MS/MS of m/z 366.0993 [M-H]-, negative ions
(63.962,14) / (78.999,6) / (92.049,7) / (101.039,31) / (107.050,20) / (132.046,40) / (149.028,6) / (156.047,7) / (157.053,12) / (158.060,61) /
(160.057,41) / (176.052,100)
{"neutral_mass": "367.1065", "formula": "C15H20F3NO4S", "smiles": "Cc1ccc(CNS(=O)(=O)CC2CCOC2)c(OCC(F)(F)F)c1", "instrument": "Bruker timsTOF Pro 2", "collision_energy": "60 eV", "ccs": "198.9"}
